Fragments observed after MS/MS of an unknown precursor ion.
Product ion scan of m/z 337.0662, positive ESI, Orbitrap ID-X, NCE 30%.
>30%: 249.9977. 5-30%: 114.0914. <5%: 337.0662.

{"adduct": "[M+H]+", "precursor_ion": "C14H18BrN4O+", "formula": "C14H17BrN4O", "smiles": "Brc1cnc(NCCN2CCOCC2)c2ncccc12"}
